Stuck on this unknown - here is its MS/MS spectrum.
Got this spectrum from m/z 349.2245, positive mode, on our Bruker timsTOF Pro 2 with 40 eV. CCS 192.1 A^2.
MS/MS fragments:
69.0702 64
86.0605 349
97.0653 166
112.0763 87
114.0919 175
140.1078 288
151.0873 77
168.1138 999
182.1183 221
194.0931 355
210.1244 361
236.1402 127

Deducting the [M+H]+ adduct from the precursor gives 349.2245 - 1.0073 = 348.2172 Da.
With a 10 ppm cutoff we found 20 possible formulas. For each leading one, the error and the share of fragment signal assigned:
C15H29FN4O4 -0.2 ppm, 100%
C11H28N10OS +1.1 ppm, 100%
C16H33N2O4P -1.6 ppm, 98%
C18H28N4O3 +3.1 ppm, 100%
C13H29ClN8O +5.6 ppm, 98%
Parsimony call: C18H28N4O3 (+3.1 ppm, RDBE 7) beats C15H29FN4O4, which covers the fragments equally but needs more heteroatom kinds.
Can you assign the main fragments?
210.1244 C10H16N3O2+, loss of C8H13NO
194.0931 C9H12N3O2+, loss of C9H17NO
182.1183 C10H16NO2+, loss of C8H13N3O
168.1138 C8H14N3O+, loss of C10H15NO2
140.1078 C8H14NO+, loss of C10H15N3O2
114.0919 C6H12NO+, loss of C12H17N3O2
86.0605 C4H8NO+, loss of C14H21N3O2
Likely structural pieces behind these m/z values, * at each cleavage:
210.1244 *CC(=O)N1CCC(c2nc(C)no2)CC1
194.0931 *C(=O)N1CCC(c2nc(C)no2)CC1
182.1183 *C(=O)CC(C)NC(=O)C1CCCC1
168.1138 *N1CCC(c2nc(C)no2)CC1
ID: Cc1noc(C2CCN(C(=O)CC(C)NC(=O)C3CCCC3)CC2)n1  FORMULA: C18H28N4O3
